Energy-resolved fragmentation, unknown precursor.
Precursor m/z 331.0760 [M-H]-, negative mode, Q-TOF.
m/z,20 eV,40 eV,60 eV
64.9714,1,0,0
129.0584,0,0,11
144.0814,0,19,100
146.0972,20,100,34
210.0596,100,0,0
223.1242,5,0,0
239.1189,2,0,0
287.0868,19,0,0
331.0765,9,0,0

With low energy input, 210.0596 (C10H12NO2S-) is the prominent product ion; with high energy input, 144.0814 (C10H10N-) is.
Determine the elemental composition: C16H16N2O4S. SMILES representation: CCc1ccc2c(c1)CCN2S(=O)(=O)c1cc(C(=O)O)ccn1.
